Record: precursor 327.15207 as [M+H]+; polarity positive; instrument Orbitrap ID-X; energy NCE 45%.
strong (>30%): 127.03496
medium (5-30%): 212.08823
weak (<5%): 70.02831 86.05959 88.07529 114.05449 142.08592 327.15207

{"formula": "C16H20F2N2O3", "smiles": "O=C(C1CN(Cc2ccc(F)c(F)c2)CCO1)N1CCOCC1", "name": "4-[(3,4-difluorophenyl)methyl]-2-(morpholine-4-carbonyl)morpholine"}
